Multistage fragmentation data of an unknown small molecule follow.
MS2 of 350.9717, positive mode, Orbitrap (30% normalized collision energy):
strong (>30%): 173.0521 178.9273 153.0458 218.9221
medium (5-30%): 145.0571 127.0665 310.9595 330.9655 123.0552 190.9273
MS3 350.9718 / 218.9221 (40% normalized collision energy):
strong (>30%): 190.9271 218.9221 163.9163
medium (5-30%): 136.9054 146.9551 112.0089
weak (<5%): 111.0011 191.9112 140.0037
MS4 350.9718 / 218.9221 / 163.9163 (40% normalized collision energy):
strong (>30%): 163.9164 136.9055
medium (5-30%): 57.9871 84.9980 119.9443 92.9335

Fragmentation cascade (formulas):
C10H10BrF2N4OS+, minus C5H6F2N2 gives C5H4BrN2OS+, minus C2HNO gives C3H3BrNS+
{"adduct": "[M+H]+", "formula": "C10H9BrF2N4OS", "smiles": "Cc1cc(C(F)F)nn1CC(=O)Nc1ncc(Br)s1"}
